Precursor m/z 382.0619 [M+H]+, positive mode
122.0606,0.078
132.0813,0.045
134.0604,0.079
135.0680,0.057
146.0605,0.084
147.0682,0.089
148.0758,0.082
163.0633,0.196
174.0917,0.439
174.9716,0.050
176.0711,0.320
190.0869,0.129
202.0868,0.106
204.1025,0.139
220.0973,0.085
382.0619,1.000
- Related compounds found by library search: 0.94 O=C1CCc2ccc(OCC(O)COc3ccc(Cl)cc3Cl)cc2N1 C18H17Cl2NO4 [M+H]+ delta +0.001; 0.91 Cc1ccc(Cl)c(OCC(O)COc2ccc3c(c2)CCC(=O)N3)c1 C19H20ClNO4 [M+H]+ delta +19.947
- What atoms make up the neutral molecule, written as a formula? C18H17Cl2NO4
- Exercise: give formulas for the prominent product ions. 220.0973 C12H14NO3+; 204.1025 C12H14NO2+; 202.0868 C12H12NO2+; 190.0869 C11H12NO2+; 176.0711 C10H10NO2+; 174.0917 C11H12NO+; 163.0633 C9H9NO2+; 147.0682 C9H9NO+
- Structure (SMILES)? c1ccc(Cl)c(OCC(O)COc2ccc3c(c2)NC(=O)CC3)c1Cl
- Instrument: Bruker timsTOF Pro 2
- Energy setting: 20/40/60 eV combined
- CCS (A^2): 194.8
